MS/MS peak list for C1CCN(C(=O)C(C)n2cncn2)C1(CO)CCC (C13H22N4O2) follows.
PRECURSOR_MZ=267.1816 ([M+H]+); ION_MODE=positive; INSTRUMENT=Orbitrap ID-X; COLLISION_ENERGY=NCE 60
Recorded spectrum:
mz 152.143 intens 28
mz 127.111 intens 20
mz 126.127 intens 28
mz 124.112 intens 25
mz 109.101 intens 33
mz 84.080 intens 29
mz 81.070 intens 34
mz 79.054 intens 25
mz 71.049 intens 100
mz 70.040 intens 29
mz 67.054 intens 89
mz 58.065 intens 49
mz 57.070 intens 47
mz 56.049 intens 82
mz 55.054 intens 47
mz 44.049 intens 32
